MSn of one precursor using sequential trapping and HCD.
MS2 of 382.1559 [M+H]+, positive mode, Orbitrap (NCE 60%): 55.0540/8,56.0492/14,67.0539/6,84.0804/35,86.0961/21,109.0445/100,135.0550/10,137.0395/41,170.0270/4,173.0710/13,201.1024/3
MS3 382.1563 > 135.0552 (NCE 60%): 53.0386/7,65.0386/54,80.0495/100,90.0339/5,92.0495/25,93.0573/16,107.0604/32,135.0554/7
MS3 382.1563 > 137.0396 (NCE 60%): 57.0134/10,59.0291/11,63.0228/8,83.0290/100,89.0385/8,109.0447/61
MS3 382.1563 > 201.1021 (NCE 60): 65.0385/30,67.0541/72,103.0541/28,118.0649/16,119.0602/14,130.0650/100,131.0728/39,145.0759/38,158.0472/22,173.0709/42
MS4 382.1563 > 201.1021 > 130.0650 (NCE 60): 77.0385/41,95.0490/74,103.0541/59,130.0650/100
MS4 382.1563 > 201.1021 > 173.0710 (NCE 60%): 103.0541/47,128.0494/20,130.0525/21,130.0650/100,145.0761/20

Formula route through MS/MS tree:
C21H21FN3O3+ -(C14H14FNO2)-> C7H7N2O+
C21H21FN3O3+ -(C13H15N3O2)-> C8H6FO+
C21H21FN3O3+ -(C9H8FNO2)-> C12H13N2O+ -(C3H5NO)-> C9H8N+
C21H21FN3O3+ -(C9H8FNO2)-> C12H13N2O+ -(C2H4)-> C10H9N2O+
FORMULA: C21H20FN3O3
SMILES: O=C(C1Cc2cc(F)ccc2O1)N1CCC(n2c(=O)[nH]c3ccccc32)CC1
